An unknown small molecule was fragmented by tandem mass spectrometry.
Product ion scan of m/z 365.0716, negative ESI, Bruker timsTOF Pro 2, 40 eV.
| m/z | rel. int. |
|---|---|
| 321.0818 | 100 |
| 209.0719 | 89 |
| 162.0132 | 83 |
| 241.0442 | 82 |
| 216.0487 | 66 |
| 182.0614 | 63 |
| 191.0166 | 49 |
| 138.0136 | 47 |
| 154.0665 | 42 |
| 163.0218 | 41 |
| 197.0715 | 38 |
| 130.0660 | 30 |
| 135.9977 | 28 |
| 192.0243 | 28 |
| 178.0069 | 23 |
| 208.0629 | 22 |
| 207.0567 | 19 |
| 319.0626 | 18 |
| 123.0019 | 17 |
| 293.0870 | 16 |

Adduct [M-H]- -> M = 365.0716 + 1.0073 = 366.0789 Da
Of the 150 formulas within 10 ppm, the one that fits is C18H14N4O3S (+0.6 ppm, RDBE 14).
Identify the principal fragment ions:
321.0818 C17H13N4OS-, loss of carbon dioxide (CO2)
241.0442 C13H9N2OS-, loss of C5H4N2O2
162.0132 C7H4N3S-, loss of C11H9NO3
154.0665 C11H8N-, loss of C7H5N3O3S
130.0660 C9H8N-, loss of C9H5N3O3S
Confirmed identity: 2-[2-(pyrimidin-2-yl)-1,3-thiazole-4-carbonyl]-1,2,3,4-tetrahydroisoquinoline-3-carboxylic acid, C18H14N4O3S, O=C(O)C1Cc2ccccc2CN1C(=O)c1csc(-c2ncccn2)n1
